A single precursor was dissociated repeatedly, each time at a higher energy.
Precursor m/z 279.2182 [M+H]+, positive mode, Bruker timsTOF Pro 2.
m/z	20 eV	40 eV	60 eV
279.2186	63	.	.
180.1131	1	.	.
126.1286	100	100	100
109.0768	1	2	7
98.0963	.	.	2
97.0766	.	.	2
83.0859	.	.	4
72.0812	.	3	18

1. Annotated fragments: 126.1286 C8H16N+, 72.0812 C4H10N+
2. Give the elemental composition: C15H26N4O
3. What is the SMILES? CC(C(=O)NCCc1nccn1C)N1CCCCCC1
